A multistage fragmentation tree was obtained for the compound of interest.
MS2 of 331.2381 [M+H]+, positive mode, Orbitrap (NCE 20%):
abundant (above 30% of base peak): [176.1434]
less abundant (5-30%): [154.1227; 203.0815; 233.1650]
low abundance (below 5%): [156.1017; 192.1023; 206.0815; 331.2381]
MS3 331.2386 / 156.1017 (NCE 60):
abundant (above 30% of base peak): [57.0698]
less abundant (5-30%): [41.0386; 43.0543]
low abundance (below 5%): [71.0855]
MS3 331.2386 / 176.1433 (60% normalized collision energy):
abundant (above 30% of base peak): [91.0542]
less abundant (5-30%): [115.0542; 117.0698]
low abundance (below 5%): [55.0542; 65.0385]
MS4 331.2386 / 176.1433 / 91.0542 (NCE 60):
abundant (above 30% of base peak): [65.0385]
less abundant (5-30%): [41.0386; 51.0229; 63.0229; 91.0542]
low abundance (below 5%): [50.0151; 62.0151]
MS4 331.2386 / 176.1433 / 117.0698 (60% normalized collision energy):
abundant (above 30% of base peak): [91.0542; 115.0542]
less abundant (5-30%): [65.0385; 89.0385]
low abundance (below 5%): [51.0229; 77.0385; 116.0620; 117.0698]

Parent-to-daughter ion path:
C20H31N2O2+, minus C12H17N gives C8H14NO2+
C20H31N2O2+, minus C8H13NO2 gives C12H18N+, minus C5H11N gives C7H7+
C20H31N2O2+, minus C8H13NO2 gives C12H18N+, minus C3H9N gives C9H9+
FORMULA: C20H30N2O2
SMILES: CC(C)(C)CC(=O)NCC(=O)N1CCCC1CCc1ccccc1
